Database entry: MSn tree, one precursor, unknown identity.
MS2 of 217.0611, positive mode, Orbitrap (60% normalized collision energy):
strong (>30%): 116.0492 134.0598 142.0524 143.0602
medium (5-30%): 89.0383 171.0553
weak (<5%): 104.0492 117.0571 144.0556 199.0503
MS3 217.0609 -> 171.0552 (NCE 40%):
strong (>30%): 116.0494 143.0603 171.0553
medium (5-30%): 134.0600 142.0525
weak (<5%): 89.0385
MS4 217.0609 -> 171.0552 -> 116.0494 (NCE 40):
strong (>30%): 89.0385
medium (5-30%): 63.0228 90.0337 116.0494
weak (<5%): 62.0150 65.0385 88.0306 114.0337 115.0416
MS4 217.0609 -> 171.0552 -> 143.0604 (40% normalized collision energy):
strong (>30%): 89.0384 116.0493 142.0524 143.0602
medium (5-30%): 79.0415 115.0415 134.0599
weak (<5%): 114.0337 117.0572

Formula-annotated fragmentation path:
C11H9N2O3+ -(CH2O2)-> C10H7N2O+ -(C2HNO)-> C8H6N+
C11H9N2O3+ -(CH2O2)-> C10H7N2O+ -(CO)-> C9H7N2+
adduct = [M+H]+
formula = C11H8N2O3
smiles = O=C(O)c1ccc(-c2cccnc2)[nH]c1=O
